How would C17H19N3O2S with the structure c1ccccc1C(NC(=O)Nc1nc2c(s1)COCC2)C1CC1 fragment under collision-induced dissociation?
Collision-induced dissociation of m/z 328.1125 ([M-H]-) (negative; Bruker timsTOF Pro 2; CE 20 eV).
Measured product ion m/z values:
(125.018 100) = C5H5N2S-,(298.103 60) = C16H16N3OS-,(155.029 59) = C6H7N2OS-,(328.113 16) = C17H18N3O2S-,(150.997 11) = C6H3N2OS-,(83.992 5) = C3H2NS-,(299.102 3)
Collision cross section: 187.4
